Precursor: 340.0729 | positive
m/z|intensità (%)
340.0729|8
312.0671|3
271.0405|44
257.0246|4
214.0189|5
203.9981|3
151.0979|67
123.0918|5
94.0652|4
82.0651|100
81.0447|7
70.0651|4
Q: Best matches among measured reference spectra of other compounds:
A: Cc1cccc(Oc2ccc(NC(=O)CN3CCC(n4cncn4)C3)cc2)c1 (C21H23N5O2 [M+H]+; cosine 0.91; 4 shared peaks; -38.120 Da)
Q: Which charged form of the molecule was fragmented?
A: [M+H]+
Q: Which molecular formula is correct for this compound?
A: C14H15Cl2N5O
Q: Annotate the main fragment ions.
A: 271.0405 C12H13Cl2N2O+, 257.0246 C11H11Cl2N2O+, 203.9981 C8H8Cl2NO+, 151.0979 C7H11N4+, 94.0652 C6H8N+, 82.0651 C5H8N+, 81.0447 C4H5N2+, 70.0651 C4H8N+
Q: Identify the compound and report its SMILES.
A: O=C(CN1CCC(n2ccnn2)C1)Nc1ccc(Cl)cc1Cl
Q: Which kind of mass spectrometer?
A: Orbitrap ID-X
Q: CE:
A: 20% (normalized)
